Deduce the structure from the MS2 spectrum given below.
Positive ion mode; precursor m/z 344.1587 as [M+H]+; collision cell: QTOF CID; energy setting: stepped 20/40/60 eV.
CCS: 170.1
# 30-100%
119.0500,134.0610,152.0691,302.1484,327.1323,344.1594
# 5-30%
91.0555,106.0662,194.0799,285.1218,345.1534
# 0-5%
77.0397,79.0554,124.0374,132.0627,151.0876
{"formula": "C16H20F3N3O2", "smiles": "CC(=O)N1CC(NCc2cccc(C(N)=O)c2)CCC1C(F)(F)F"}
